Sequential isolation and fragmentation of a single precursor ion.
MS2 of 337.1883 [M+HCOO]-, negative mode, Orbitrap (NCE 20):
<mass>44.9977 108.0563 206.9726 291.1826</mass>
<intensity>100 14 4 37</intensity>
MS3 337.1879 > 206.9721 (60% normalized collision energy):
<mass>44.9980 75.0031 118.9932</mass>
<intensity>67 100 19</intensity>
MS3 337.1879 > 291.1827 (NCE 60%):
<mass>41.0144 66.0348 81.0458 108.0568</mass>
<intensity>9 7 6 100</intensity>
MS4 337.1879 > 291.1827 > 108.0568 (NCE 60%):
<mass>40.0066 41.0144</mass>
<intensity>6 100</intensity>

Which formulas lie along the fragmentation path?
C16H25N4O4- -(CH2O2)-> C15H23N4O2- -(C10H17NO2)-> C5H6N3-
Based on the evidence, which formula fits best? C15H24N4O2
Molecular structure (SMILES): CC(Cn1cc(C2CC2)nn1)NC(=O)C1(C)CCCOC1
